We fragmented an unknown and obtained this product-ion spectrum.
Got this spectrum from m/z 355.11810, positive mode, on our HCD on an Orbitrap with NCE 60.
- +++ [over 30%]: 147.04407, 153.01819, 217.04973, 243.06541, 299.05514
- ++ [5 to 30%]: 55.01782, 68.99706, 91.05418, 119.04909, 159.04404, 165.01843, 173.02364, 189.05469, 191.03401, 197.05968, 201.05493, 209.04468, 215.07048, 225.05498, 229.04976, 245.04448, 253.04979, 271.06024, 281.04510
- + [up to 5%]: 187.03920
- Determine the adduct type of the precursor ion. [M+H]+
- Suggest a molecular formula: C20H18O6
- Assign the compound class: Isoflavonoids
- Translate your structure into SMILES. o1cc(-c2ccc(O)c(CC=C(C)C)c2O)c(=O)c2c(O)cc(O)cc12
- Best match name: Licoisoflavone A
